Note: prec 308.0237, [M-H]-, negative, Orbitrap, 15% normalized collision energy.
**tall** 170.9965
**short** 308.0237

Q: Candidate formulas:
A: C13H11NO6S (+0.9 ppm), C11H13F2NO3S2 (+1.6 ppm), C13H9ClFN3O3 (-2.2 ppm); 35 CHNOPSFCl formulas within 5 ppm
Q: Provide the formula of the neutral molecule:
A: C13H9ClFN3O3
Q: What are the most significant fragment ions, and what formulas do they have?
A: 170.9965 C6H4ClN2O2-
Q: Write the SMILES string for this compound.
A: O=C(Nc1ccc(F)cc1)Nc1ccc(Cl)c([N+](=O)[O-])c1
Q: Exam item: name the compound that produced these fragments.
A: DTHIB
